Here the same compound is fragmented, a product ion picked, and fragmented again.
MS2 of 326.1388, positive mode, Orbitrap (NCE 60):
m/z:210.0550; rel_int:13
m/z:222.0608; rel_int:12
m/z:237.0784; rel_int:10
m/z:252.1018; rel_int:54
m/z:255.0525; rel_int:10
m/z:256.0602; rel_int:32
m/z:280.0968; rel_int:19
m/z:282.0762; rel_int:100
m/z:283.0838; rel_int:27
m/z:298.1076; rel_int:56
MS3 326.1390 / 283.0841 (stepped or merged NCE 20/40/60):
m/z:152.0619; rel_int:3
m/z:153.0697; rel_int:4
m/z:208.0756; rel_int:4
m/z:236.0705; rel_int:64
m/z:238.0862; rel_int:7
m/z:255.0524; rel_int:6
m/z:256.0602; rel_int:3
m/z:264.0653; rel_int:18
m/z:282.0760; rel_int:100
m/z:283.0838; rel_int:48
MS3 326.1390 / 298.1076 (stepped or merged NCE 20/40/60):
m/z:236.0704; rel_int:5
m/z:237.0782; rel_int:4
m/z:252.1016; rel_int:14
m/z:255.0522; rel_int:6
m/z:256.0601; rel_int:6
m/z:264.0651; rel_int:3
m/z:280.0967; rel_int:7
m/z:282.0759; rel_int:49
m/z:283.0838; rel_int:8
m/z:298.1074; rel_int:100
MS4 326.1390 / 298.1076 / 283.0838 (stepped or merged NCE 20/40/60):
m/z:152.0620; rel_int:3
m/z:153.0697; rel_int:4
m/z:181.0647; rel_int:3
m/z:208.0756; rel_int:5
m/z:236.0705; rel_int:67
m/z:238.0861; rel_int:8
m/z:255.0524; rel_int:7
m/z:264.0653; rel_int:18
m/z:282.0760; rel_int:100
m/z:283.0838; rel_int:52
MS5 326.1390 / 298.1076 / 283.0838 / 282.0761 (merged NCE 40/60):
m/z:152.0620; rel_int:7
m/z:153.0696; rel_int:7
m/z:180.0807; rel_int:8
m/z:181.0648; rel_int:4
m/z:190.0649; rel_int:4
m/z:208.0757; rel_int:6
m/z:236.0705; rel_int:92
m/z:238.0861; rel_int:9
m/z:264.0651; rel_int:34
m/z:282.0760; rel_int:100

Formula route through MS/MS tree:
C19H20NO4+, minus C3H7 gives C16H13NO4+
C19H20NO4+, minus C2H4 gives C17H16NO4+, minus CH3 gives C16H13NO4+, minus H gives C16H12NO4+
adduct	[M+H]+
formula	C19H19NO4
smiles	CCOC(=O)c1cc2c(=O)c3cc(C(C)C)ccc3oc2nc1C
name	ethyl 7-isopropyl-2-methyl-5-oxo-5H-chromeno[2,3-b]pyridine-3-carboxylate
